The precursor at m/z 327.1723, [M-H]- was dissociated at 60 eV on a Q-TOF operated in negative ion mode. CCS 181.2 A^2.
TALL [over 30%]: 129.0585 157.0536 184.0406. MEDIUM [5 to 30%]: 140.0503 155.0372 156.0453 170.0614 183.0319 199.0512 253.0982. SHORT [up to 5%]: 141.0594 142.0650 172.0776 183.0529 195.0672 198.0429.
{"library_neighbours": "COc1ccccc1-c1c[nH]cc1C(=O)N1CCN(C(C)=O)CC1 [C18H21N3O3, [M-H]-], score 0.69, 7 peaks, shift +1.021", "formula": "C19H24N2O3", "fragments": "184.0406 C11H6NO2-, 157.0536 C10H7NO-, 129.0585 C9H7N-", "smiles": "COc1cccc(-c2c[nH]cc2C(=O)N2CC(C)OC(C)(C)C2)c1"}
